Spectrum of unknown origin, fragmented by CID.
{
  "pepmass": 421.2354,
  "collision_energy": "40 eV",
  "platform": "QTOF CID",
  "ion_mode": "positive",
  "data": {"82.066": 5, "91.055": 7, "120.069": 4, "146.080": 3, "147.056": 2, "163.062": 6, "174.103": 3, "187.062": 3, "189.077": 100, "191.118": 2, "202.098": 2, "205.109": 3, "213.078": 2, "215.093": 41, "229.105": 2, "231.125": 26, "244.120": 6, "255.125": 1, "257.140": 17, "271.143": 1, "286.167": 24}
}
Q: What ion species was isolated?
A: [M+H]+
Q: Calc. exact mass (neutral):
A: 420.2274
Q: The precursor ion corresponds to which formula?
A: C23H29N6O2+
Q: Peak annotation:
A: 286.167 C15H20N5O+; 257.140 C14H17N4O+; 231.125 C12H15N4O+; 215.093 C11H11N4O+; 189.077 C9H9N4O+
Q: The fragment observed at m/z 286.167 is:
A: C15H20N5O+
Q: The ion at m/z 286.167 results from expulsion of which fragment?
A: C8H9NO
Q: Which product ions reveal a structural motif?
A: 91.055 = benzyl/tropylium
Q: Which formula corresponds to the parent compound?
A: C23H28N6O2
Q: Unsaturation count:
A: 13
Q: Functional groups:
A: amide; tertiary amine; aniline nitrogen; benzene ring; pyridine; piperazine
Q: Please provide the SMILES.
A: CC(C)c1noc(-c2ccnc(N3CCN(CC(=O)NCc4ccccc4)CC3)c2)n1
Q: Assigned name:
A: N-benzyl-2-(4-{4-[3-(propan-2-yl)-1,2,4-oxadiazol-5-yl]pyridin-2-yl}piperazin-1-yl)acetamide
